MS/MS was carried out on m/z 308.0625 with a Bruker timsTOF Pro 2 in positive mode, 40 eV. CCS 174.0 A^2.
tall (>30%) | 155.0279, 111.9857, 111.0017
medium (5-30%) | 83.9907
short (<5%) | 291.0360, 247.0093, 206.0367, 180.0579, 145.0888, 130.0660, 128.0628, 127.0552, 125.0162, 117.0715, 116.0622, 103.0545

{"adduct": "[M+H]+", "formula": "C14H14ClN3OS", "smiles": "O=C(c1cscn1)N1CCNCC1c1cccc(Cl)c1"}
